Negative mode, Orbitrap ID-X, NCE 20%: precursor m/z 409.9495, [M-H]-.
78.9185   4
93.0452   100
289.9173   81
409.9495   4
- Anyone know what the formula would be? C15H15Br2N3O
- Assigned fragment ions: 289.9173 C9H10Br2N-; 93.0452 C5H5N2-; 78.9185 Br-
- Which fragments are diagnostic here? 78.9185 = bromide
- Suggested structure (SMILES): CC(C)c1cc(Br)c(NC(=O)Nc2cccnc2)c(Br)c1
